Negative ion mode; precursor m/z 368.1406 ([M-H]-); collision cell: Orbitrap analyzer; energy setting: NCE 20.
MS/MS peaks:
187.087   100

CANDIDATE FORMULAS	C14H21FN7O2P (+0.1 ppm), C20H20FN3O3 (-2.7 ppm), C21H24NO3P (-4.1 ppm); 40 CHNOPSFCl formulas within 5 ppm
FORMULA	C20H20FN3O3
FRAGMENTS	187.087 C11H11N2O-
SMILES	COc1cc(F)cc(CNC(=O)N2CCC3(C2)C(=O)Nc2ccccc23)c1
